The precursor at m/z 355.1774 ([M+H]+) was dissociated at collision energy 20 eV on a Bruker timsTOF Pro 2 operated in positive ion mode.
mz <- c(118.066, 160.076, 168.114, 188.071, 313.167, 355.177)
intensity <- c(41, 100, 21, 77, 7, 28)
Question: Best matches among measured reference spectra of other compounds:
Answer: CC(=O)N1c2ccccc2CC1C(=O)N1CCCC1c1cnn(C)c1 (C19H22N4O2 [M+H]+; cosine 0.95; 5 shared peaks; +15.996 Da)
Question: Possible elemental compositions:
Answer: C16H29ClF2N2S (-1.9 ppm), C19H22N4O3 (+2.6 ppm), C19H30O2S2 (+4.0 ppm), C19H25ClF2N2 (+7.6 ppm); 50 CHNOPSFCl formulas within 10 ppm
Question: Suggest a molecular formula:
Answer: C19H22N4O3
Question: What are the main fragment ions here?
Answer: 313.167 C17H21N4O2+, 188.071 C11H10NO2+, 168.114 C8H14N3O+, 160.076 C10H10NO+, 118.066 C8H8N+
Question: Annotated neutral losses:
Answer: C2H2O (ketene) to 313.167
Question: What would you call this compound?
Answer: 1-[(2S)-2-{4-[(1,2-oxazol-3-yl)methyl]piperazine-1-carbonyl}-2,3-dihydro-1H-indol-1-yl]ethan-1-one
Question: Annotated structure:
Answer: CC(=O)N1c2ccccc2CC1C(=O)N1CCN(Cc2ccon2)CC1
